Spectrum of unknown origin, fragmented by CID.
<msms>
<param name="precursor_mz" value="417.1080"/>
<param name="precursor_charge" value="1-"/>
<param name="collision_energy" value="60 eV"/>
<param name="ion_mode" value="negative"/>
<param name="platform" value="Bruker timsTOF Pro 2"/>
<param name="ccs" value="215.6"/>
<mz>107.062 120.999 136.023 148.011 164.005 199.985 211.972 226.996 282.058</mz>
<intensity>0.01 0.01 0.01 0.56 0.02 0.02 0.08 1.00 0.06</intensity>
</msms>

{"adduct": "[M-H]-", "formula": "C19H22N4O3S2", "smiles": "CC(C)(C)n1nc(C(=O)Nc2nc3ccc(S(C)(=O)=O)cc3s2)cc1C1CC1"}
